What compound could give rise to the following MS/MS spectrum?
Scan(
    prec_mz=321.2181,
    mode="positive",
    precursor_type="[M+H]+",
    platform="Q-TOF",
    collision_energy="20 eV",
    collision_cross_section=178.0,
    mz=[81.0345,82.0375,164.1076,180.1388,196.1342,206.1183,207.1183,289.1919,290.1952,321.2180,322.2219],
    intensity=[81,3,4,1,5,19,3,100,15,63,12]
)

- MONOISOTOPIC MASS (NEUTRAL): 320.2100
- What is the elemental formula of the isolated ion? C18H29N2O3+
- Major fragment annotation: 289.1919 C17H25N2O2+; 206.1183 C12H16NO2+; 81.0345 C5H5O+
- Which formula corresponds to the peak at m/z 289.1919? C17H25N2O2+
- Name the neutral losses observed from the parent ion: CH4O (methanol) to 289.1919
- Molecular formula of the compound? C18H28N2O3
- double_bond_equivalents: 6
- What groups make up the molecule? methoxy; urea; furan
- Report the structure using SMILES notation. COC1(CNC(=O)N(Cc2ccoc2)C2CCCCC2)CCC1
